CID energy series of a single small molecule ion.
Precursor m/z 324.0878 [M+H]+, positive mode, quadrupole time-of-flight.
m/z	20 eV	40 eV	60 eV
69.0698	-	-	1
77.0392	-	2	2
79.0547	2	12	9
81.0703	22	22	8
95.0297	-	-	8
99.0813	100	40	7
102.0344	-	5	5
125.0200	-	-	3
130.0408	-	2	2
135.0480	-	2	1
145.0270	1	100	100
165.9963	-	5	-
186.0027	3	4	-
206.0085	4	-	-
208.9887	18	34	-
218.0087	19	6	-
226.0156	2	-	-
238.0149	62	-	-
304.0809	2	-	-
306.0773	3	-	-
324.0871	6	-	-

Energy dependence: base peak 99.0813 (C6H11O+) at low CE -> 145.0270 (C7H4F3+) at high CE.
Question: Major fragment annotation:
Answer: 238.0149 C8H7F3NO2S+, 218.0087 C8H6F2NO2S+, 208.9887 C7H4F3O2S+, 145.0270 C7H4F3+, 99.0813 C6H11O+, 81.0703 C6H9+, 79.0547 C6H7+
Question: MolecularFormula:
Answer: C13H16F3NO3S
Question: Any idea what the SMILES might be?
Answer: O=S(=O)(NCC1CCOCC1)c1ccccc1C(F)(F)F
